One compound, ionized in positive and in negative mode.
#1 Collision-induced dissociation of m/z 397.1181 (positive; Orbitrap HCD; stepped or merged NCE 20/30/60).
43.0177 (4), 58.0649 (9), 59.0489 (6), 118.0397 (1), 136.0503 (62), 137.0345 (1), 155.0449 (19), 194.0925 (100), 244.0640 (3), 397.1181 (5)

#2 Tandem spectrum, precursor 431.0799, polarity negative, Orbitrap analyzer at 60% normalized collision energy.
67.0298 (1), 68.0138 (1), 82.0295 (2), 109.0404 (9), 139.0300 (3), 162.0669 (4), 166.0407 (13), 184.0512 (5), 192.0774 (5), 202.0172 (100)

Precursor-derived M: 396.1108 from 397.1181 as [M+H]+; 396.1105 from 431.0799 as [M+Cl]-.
Which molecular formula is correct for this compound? C19H17ClN6O2. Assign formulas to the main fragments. from the [M+H]+ precursor, 244.0640 C13H11ClN3+; 194.0925 C9H12N3O2+; 136.0503 C6H6N3O+; 58.0649 C3H8N+; 43.0177 C2H3O+. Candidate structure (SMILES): CC(=O)c1cc(C(=O)NC(C)Cn2ccc(-c3ccc(C#N)c(Cl)c3)n2)[nH]n1.
